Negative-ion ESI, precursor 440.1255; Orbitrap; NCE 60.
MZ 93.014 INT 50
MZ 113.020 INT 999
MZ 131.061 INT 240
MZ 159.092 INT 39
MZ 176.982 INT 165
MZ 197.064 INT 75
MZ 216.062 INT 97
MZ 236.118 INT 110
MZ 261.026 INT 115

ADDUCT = [M-H]-
FORMULA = C23H21F2N3O2S
FRAGMENTS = 236.118 C15H14N3-, 113.020 C6H3F2-
GROUPS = aniline nitrogen, sulfonamide, benzene ring, imidazole, aryl fluoride
SMILES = CCn1c(CCc2ccccc2NS(=O)(=O)c2cc(F)ccc2F)nc2ccccc21
NAME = N-{2-[2-(1-ETHYL-1H-1,3-BENZODIAZOL-2-YL)ETHYL]PHENYL}-2,5-DIFLUOROBENZENE-1-SULFONAMIDE
